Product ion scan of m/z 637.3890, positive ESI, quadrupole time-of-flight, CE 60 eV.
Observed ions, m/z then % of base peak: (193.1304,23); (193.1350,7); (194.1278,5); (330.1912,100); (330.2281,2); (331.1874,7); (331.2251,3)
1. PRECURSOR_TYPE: [2M+Na]+
2. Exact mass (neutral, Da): 307.2008
3. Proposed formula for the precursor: C30H50N10NaO4+
4. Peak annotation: 330.1912 C15H25N5NaO2+, 194.1278 C10H16N3O+, 193.1304 C9H18N2NaO+
5. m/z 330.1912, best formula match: C15H25N5NaO2+
6. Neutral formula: C15H25N5O2
7. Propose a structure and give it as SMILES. CCCC(=O)N1CCCN(C(=O)Nc2cc(C)nn2C)CC1
